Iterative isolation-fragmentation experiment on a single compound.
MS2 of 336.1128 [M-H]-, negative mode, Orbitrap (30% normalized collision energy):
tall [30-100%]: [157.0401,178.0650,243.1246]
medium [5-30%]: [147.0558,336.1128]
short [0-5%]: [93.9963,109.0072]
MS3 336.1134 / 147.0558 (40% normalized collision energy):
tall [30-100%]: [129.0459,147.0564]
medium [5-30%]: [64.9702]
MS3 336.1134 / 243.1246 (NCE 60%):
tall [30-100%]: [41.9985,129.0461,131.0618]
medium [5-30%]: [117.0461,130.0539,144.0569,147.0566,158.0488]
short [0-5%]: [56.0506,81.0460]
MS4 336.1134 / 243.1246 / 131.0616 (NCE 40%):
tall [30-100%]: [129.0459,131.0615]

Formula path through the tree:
C14H18N5O3S-, minus CH3NO2S gives C13H15N4O-, minus C5H8N2O gives C8H7N2-
{"formula": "C14H19N5O3S", "smiles": "CNS(=O)(=O)N1CCN(C(=O)Cc2c[nH]c3ncccc23)CC1"}
